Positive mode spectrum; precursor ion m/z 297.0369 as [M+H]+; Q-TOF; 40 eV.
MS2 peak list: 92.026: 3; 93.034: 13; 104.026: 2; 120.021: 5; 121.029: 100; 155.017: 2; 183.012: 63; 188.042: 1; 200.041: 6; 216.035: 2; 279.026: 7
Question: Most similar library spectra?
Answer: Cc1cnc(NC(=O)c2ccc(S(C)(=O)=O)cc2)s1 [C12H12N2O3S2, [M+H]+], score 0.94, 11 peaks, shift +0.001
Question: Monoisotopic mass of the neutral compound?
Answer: 296.0289
Question: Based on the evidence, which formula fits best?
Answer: C12H12N2O3S2
Question: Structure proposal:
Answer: Cc1csc(NC(=O)c2ccc(S(C)(=O)=O)cc2)n1
